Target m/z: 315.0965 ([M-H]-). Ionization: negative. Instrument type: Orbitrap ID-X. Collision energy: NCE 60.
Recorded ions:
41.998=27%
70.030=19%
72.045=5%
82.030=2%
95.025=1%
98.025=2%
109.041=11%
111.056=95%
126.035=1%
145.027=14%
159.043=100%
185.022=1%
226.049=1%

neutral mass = 316.1035
precursor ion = C14H14F3N2O3-
fragments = 159.043 C8H6F3-, 145.027 C7H4F3-, 111.056 C5H7N2O-, 70.030 C3H4NO-, 41.998 CNO-
diagnostic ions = 41.998 = cyanate
formula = C14H15F3N2O3
rdbe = 7
groups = carboxylic acid; lactam; tertiary amine; benzene ring; piperazine; trifluoromethyl
smiles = O=C(O)CC1C(=O)NCCN1Cc1cccc(C(F)(F)F)c1
